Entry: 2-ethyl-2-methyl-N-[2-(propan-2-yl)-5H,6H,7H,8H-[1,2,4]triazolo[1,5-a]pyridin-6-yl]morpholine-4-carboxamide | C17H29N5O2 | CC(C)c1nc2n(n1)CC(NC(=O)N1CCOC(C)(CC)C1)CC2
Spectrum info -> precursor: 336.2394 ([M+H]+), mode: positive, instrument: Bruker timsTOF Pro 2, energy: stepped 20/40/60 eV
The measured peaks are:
207.1253 1000 "C10H15N4O+", 336.2404 791 "C17H30N5O2+", 164.1190 85 "C9H14N3+", 191.0941 77 "C9H11N4O+", 192.1010 52 "C11H14NO2+", 125.0951 48 "C8H13O+", 130.1232 22 "C7H16NO+"
CCS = 187.5
